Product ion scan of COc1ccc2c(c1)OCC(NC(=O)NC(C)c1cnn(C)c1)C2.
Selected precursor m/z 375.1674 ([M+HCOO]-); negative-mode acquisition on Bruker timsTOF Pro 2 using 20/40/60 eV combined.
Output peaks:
121.0287=17 (C7H5O2-); 121.0483=4; 149.0844=5 (C7H9N4-); 163.0637=2 (C7H7N4O-); 167.0906=5; 178.0874=65 (C10H12NO2-); 329.1625=100 (C17H21N4O3-); 330.1759=5; 375.1658=3
CCS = 198.6
